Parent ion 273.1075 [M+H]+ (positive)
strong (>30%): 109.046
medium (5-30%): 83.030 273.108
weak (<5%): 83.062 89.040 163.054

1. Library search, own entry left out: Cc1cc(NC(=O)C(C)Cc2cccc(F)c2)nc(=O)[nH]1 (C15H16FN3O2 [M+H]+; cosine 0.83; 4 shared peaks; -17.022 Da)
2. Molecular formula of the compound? C12H17FN2O2S
3. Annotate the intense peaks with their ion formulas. 163.054 C5H11N2O2S+; 109.046 C7H6F+
4. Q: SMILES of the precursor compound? CS(=O)(=O)N1CCN(Cc2ccc(F)cc2)CC1
5. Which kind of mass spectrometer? Bruker timsTOF Pro 2
6. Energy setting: stepped 20/40/60 eV
7. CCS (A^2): 157.7
